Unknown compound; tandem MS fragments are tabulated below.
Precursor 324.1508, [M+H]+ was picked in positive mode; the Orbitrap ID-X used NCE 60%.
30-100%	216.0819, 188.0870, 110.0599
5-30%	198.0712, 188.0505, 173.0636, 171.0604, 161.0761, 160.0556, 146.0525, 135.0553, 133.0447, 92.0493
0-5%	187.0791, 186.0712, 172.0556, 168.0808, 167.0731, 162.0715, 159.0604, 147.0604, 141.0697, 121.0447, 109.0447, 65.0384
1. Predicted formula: C19H18FN3O
2. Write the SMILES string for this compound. CCn1cc(-c2ccc(F)cc2)cc1C(=O)NCc1ccccn1
3. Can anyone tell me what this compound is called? 1-ETHYL-4-(4-FLUOROPHENYL)-N-[(PYRIDIN-2-YL)METHYL]-1H-PYRROLE-2-CARBOXAMIDE
